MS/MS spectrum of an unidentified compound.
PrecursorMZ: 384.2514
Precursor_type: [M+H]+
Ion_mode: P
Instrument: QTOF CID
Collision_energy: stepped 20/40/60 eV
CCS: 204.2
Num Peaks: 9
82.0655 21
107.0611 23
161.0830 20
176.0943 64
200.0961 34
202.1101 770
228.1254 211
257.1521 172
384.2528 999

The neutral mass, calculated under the [M+H]+ assumption, is 384.2514 - 1.0073 = 383.2441 Da.
There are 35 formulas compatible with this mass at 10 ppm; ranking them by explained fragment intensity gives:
C17H30FN7O2 -1.0 ppm, 100%
C20H29N7O +2.0 ppm, 100%
C18H34N5O2P -2.3 ppm, 100%
C19H34ClN5O -2.8 ppm, 98%
Candidate C20H29N7O preferred (+2.0 ppm, RDBE 10); candidates such as C17H30FN7O2 achieve the same coverage only with more heteroatom kinds.
Sub-formulas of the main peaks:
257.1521 C13H17N6+, loss of C7H13NO
228.1254 C12H14N5+, loss of C8H16N2O
202.1101 C10H12N5+, loss of C10H18N2O
176.0943 C8H10N5+, loss of C12H20N2O
Annotation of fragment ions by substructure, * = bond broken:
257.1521 *CN1CCN(c2ccc(-n3ccc(C)n3)nn2)CC1
228.1254 *CCN(CC*)c1ccc(-n2ccc(C)n2)nn1
176.0943 *N(*)c1ccc(-n2ccc(C)n2)nn1
Record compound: N-cyclohexyl-2-{4-[6-(3-methyl-1H-pyrazol-1-yl)pyridazin-3-yl]piperazin-1-yl}acetamide [C20H29N7O] Cc1ccn(-c2ccc(N3CCN(CC(=O)NC4CCCCC4)CC3)nn2)n1
